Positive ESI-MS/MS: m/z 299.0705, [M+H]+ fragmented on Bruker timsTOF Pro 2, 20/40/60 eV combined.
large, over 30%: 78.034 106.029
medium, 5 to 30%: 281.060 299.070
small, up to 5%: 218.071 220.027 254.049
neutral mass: 298.0621
precursor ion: C15H12ClN4O+
fragments: 281.060 C15H10ClN4+; 106.029 C6H4NO+; 78.034 C5H4N+
neutral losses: H2O (water) to 281.060
formula: C15H11ClN4O
rdbe: 12
groups: amide, benzene ring, pyridine, pyrazole, aryl chloride
smiles: O=C(Nc1cccc(Cl)c1-n1cccn1)c1cccnc1
